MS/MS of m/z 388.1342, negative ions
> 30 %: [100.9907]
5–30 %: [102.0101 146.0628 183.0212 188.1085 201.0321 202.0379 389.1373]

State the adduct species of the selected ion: [M-H]-
Deduce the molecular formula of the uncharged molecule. C19H23N3O4S
How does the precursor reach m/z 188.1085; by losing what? C7H8N2O3S
Proposed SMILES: COc1cc(CNS(=O)(=O)C2CCCN(C(=O)c3ccccc3)C2)ccn1
MS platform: Bruker timsTOF Pro 2
CE: 40 eV
CCS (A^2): 212.8
